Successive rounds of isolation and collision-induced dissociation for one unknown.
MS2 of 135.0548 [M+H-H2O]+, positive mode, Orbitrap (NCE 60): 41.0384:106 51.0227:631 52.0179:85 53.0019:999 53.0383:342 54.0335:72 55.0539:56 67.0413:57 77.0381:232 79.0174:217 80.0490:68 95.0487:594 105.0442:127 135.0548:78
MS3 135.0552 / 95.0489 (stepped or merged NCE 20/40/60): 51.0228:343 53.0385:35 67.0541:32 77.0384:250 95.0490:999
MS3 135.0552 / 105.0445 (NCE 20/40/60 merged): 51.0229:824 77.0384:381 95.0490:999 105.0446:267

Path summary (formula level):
C7H7N2O+, minus CN2 gives C6H7O+
C7H7N2O+, minus CH2O gives C6H5N2+
FORMULA: C7H8N2O2
SMILES: O=C(O)c1cc2n(n1)CCC2
